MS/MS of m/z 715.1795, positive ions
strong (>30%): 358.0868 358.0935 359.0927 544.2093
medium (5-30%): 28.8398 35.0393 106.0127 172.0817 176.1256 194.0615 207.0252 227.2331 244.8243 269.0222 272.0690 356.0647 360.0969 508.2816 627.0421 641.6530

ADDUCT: [2M+H]+
FORMULA: C16H15ClF3N3O
SMILES: O=C(c1cnn(-c2cccc(Cl)c2)c1)N1CCC(C(F)(F)F)CC1
INSTRUMENT: Bruker timsTOF Pro 2
COLLISION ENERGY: 40 eV
CCS: 240.3
